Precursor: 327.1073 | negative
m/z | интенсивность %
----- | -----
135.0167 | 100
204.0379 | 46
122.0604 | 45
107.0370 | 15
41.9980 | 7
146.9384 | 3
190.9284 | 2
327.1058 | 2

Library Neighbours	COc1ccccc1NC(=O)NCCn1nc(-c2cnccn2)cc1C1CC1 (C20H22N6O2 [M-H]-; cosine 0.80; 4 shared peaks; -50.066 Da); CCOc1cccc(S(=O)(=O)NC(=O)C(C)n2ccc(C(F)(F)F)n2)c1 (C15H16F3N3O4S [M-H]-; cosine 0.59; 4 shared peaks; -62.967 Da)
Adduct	[M-H]-
Neutral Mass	328.1147
Formula	C14H15F3N4O2
Fragments	122.0604 C7H8NO-; 41.9980 CNO-
Smiles	COc1cccc(NC(=O)NCCn2ccc(C(F)(F)F)n2)c1
Instrument	Orbitrap ID-X
Collision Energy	20% (normalized)
